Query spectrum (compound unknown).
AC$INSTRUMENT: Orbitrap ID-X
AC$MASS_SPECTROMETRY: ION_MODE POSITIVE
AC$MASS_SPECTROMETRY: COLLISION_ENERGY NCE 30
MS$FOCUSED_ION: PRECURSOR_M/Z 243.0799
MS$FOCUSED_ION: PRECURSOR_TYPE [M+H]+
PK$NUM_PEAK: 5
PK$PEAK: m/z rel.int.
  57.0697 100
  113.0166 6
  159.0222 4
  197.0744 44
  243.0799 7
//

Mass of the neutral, [M+H]+ basis: 243.0799 - 1.0073 = 242.0726 Da
13 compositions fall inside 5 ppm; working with C10H14N2O3S (+0.5 ppm; RDBE 5).
Can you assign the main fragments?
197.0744 C9H13N2OS+, loss of formic acid (or H2O + CO) (CH2O2)
159.0222 C5H7N2O2S+, loss of C5H8O
113.0166 C4H5N2S+, loss of C6H10O3
57.0697 C4H9+, loss of C6H6N2O3S; butyl cation
We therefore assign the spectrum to O=C(O)Cc1csc(NC(=O)C(C)(C)C)n1, a compound of formula C10H14N2O3S.
